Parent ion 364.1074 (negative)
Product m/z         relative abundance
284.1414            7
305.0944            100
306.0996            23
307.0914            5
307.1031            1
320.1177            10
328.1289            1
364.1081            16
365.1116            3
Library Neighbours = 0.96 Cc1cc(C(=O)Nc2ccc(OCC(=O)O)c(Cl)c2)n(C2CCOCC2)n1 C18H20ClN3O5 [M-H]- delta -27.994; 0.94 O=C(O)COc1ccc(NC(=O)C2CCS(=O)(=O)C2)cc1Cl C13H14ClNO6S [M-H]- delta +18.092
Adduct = [M-H]-
Formula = C17H20ClN3O4
Fragments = 320.1177 C16H19ClN3O2-; 284.1414 C16H18N3O2-
Neutral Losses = CO2 (carbon dioxide) to 320.1177
Name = 2-{2-chloro-4-[1-(pentan-3-yl)-1H-pyrazole-5-amido]phenoxy}acetic acid
Smiles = CCC(CC)n1nccc1C(=O)Nc1ccc(OCC(=O)O)c(Cl)c1
Instrument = Bruker timsTOF Pro 2
Collision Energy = 20 eV
Ccs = 189.5
